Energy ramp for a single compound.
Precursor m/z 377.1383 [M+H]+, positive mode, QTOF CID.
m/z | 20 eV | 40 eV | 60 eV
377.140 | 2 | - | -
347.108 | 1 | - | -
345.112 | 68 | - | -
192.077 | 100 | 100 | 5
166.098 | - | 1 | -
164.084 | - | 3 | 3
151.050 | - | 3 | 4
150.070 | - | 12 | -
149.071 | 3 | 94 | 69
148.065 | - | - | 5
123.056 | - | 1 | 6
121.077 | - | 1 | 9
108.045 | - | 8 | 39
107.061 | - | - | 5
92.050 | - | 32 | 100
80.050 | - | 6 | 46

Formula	C18H21ClN4O3
Smiles	n1cn(C)c(=O)c2c1CN(C(=O)NCC(OC)c1ccc(Cl)cc1)CC2
